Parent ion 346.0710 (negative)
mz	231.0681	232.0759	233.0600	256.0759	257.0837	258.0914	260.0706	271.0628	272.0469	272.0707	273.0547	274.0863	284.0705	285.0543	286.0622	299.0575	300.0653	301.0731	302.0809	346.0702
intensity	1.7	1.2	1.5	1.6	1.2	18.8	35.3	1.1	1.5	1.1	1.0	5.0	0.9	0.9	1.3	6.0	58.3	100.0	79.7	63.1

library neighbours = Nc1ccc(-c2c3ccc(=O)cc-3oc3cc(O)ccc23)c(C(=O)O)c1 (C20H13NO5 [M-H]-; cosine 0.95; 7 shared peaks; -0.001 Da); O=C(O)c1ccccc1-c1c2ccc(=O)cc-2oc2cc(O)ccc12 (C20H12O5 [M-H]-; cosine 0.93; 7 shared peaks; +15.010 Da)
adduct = [M-H]-
neutral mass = 347.0794
candidate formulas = C14H14N5O4P (-0.2 ppm), C10H19FNO9P (+0.4 ppm), C15H13F4NO4 (+0.6 ppm), C12H23ClFNO3S2 (-2.6 ppm), C20H13NO5 (-3.2 ppm); 47 CHNOPSFCl formulas within 5 ppm
formula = C20H13NO5
fragments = 302.0809 C19H12NO3-; 301.0731 C19H11NO3-; 300.0653 C19H10NO3-
class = Benzopyrans / 1-benzopyrans
smiles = Nc1ccc2c(c1)C(=O)OC21c2ccc(O)cc2Oc2cc(O)ccc21
name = 5-Aminofluorescein
instrument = Orbitrap ID-X, MSn scans merged into one pseudo-MS2
collision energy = NCE 20/30/40/60 merged
